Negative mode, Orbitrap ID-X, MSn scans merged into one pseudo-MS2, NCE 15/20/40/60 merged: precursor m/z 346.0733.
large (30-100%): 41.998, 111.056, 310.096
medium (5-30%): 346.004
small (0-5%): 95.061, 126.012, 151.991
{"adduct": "[M+Cl]-", "formula": "C14H18ClN3O3", "diagnostic_ions": "41.998 = cyanate", "smiles": "CCOC(=O)N1CCN(C(=O)Nc2cccc(Cl)c2)CC1"}
